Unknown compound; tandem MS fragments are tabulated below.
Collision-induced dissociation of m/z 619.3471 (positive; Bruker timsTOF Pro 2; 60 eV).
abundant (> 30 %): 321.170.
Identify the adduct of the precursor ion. [2M+Na]+. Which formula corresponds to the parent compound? C17H22N4O. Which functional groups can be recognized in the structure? amide; aniline nitrogen; benzene ring; pyrazole. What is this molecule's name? N-[(1-cyclopentyl-1H-pyrazol-3-yl)methyl]-2-(methylamino)benzamide. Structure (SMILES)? CNc1ccccc1C(=O)NCc1ccn(C2CCCC2)n1.
